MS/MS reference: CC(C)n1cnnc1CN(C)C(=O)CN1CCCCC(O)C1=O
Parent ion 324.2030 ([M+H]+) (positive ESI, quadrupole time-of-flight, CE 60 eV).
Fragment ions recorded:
dominant (>30%): m/z 70.0405 85.0653 114.0917
intermediate (5-30%): m/z 67.0550 70.0659 86.0970 96.0811 112.0876 142.0862
minor (<5%): m/z 82.0404 113.0837 170.0812
Collision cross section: 175.1
